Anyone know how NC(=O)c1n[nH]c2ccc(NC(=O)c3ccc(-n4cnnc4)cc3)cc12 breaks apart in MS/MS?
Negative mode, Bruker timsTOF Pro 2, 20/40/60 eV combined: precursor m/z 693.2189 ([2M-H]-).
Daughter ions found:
346.105;100
303.101;45
276.088;30
275.093;4
144.056;4
